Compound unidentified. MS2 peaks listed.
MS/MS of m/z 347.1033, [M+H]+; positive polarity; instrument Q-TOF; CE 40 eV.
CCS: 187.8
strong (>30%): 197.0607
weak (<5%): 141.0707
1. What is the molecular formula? C20H14N2O4
2. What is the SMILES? O=C(Nc1ccc2oc(=O)[nH]c2c1)c1ccccc1Oc1ccccc1
